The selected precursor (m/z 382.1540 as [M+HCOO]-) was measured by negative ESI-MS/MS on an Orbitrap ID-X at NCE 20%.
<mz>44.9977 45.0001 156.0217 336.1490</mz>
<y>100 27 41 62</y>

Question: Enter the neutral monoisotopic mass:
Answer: 337.1557
Question: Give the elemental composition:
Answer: C17H24ClN3O2
Question: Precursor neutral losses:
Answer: CH2O2 (formic acid from the adduct) to 336.1490
Question: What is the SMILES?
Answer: COc1ccc(Cl)cc1NC(=O)NC1CC2CCCC(C1)N2C
